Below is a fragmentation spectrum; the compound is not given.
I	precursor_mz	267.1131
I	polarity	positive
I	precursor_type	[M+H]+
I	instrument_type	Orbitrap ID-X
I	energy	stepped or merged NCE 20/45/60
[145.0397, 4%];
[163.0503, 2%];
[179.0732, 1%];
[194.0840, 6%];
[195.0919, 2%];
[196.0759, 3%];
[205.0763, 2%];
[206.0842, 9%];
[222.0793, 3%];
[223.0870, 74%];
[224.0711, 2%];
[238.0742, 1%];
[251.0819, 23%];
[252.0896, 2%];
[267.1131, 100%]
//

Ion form [M+H]+; neutral M computed as 267.1131 - 1.0073 = 266.1058.
Even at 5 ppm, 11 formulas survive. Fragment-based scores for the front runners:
C8H16ClFN6O 0.0 ppm, 80%
C7H16FN6O2P +0.7 ppm, 100%
C16H14N2O2 +1.1 ppm, 100%
C8H15F5N2O2 +1.7 ppm, 87%
Rather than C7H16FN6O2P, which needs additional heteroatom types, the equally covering C16H14N2O2 is selected (+1.1 ppm, RDBE 11).
Can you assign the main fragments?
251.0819 C15H11N2O2+, loss of CH4
223.0870 C14H11N2O+, loss of C2H4O
206.0842 C14H10N2+, loss of C2H5O2
194.0840 C13H10N2+, loss of C3H5O2
145.0397 C8H5N2O+, loss of C8H10O
ID: COc1cc2ncc(-c3ccccc3)nc2cc1OC  FORMULA: C16H14N2O2
What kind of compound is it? Benzodiazines
